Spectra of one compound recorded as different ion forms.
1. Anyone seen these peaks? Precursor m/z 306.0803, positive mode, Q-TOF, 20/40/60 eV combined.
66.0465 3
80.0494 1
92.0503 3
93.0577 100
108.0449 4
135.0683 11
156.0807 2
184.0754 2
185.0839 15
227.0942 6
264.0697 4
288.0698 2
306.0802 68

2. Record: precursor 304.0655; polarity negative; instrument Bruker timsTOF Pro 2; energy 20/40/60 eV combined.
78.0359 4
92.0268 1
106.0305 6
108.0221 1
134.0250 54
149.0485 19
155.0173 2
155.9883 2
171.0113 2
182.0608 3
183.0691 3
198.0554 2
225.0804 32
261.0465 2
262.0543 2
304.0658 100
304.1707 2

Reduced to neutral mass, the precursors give 305.0730 from 306.0803 as [M+H]+, 305.0728 from 304.0655 as [M-H]-.
{"formula": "C15H15NO4S", "fragments": "from the [M-H]- precursor, 225.0804 C14H11NO2-; 149.0485 C8H7NO2-; 134.0250 C7H4NO2-; 106.0305 C6H4NO-; 78.0359 C5H4N-", "smiles": "CC(=O)Nc1ccc(Oc2ccc(S(C)(=O)=O)cc2)cc1"}
